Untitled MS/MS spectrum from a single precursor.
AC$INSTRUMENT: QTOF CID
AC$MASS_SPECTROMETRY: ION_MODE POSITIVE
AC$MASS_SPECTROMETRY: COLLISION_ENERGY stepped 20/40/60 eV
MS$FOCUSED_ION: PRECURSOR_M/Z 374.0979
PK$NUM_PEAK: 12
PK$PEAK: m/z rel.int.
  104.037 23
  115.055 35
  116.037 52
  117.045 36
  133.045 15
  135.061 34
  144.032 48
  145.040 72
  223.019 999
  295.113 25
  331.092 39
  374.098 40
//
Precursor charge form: [M+H]+. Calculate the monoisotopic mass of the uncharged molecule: 373.0896. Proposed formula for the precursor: C18H17FN3O3S+. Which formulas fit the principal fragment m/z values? 145.040 C8H5N2O+; 144.032 C8H4N2O+; 135.061 C9H8F+; 117.045 C7H5N2+; 116.037 C7H4N2+. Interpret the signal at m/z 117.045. C7H5N2+. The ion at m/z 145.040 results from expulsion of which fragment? C10H12FNO2S. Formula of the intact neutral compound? C18H16FN3O3S. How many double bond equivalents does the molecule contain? 12. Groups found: amide, benzene ring, pyridine, imidazole, aryl fluoride. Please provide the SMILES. CS(=O)(=O)c1nc(C(=O)NC2(c3ccccc3F)CC2)c2ccccn12.
